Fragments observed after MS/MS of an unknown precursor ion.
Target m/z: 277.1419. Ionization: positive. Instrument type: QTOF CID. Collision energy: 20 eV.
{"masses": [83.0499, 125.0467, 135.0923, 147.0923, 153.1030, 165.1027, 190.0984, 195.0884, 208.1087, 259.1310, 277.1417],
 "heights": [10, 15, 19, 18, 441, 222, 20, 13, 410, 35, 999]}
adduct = [M+H]+
neutral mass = 276.1335
formula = C12H16N6O2
smiles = Cn1ccnc1C1OCCC1CNC(=O)c1nc[nH]n1
